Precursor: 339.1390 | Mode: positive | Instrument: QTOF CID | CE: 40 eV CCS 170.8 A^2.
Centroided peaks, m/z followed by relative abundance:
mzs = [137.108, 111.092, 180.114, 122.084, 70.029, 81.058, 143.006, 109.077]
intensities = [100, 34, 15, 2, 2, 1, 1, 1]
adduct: [M+H]+
formula: C16H20ClFN4O
smiles: Cc1nn(C)c(C)c1C(C)NC(=O)NCc1ccc(F)c(Cl)c1
name: 1-[(3-chloro-4-fluorophenyl)methyl]-3-[1-(1,3,5-trimethyl-1H-pyrazol-4-yl)ethyl]urea
